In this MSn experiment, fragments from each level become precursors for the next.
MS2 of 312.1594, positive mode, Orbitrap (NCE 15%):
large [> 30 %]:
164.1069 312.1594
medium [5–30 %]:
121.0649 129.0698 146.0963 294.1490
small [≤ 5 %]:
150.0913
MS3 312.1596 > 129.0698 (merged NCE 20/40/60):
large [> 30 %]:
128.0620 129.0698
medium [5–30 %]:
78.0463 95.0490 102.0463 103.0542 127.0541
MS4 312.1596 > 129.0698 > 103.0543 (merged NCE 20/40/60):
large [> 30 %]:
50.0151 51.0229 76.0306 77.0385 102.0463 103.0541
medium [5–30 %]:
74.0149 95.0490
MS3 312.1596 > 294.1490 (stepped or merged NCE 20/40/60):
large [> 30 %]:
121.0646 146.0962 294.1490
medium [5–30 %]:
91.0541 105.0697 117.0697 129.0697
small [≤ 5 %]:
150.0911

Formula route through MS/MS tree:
C19H22NO3+ -(C9H13NO3)-> C10H9+ -(C2H2)-> C8H7+
C19H22NO3+ -(H2O)-> C19H20NO2+
1. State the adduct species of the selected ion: [M+H]+
2. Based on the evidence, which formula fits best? C19H21NO3
3. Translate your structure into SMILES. O(C)c1ccc(CC(=O)NCC2Cc3ccccc3CO2)cc1
